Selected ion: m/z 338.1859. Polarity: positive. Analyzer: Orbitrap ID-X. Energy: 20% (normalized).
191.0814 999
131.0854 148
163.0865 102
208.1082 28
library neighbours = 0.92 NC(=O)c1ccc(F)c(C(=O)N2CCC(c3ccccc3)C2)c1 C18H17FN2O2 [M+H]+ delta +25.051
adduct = [M+H]+
neutral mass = 337.1790
formula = C20H23N3O2
groups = amide; benzene ring
smiles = CC(C(=O)NC1CCCc2ccccc21)n1nc2c(cc1=O)CCC2
